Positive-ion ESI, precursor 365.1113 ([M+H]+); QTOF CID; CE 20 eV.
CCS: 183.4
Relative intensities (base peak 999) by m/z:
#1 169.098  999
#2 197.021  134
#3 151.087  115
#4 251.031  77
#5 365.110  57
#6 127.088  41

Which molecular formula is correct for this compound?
C16H20N4O2S2
Functional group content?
amide; lactam; thioether; thiophene; pyrimidine
Structure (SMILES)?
Cc1sc2ncnc(SCCC(=O)NC3CCCNC3=O)c2c1C
